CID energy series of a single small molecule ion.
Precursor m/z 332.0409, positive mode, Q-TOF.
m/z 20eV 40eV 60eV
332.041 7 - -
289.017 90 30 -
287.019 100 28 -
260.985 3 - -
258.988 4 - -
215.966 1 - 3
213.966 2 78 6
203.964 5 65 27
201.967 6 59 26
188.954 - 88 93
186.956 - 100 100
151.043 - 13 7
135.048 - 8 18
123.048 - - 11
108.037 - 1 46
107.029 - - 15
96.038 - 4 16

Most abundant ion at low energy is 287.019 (C11H13BrFN2O+); at high energy it is 186.956 (C7H5BrF+).
- How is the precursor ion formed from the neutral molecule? [M+H]+
- MS2 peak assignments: 287.019 C11H13BrFN2O+, 213.966 C8H6BrFN+, 201.967 C7H6BrFN+, 186.956 C7H5BrF+, 151.043 C8H6FNO+, 135.048 C8H6FN+, 123.048 C7H6FN+, 96.038 C6H5F+
- Which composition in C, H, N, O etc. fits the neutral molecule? C12H15BrFN3O2
- Identify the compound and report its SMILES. CN(C)C(=O)CNC(C(N)=O)c1ccc(Br)cc1F
